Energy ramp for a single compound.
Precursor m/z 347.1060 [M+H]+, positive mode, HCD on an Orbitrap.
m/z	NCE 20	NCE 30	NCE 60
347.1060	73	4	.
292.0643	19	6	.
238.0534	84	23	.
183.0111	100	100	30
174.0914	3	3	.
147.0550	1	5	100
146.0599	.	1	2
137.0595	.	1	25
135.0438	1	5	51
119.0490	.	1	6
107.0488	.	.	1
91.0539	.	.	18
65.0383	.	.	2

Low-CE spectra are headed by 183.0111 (C8H7O3S+); high-CE spectra are headed by 147.0550 (C8H7N2O+).
Q: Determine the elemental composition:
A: C17H18N2O4S
Q: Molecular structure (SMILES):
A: Cc1cc(OC2CN(S(=O)(=O)c3ccc4c(c3)CCO4)C2)ccn1
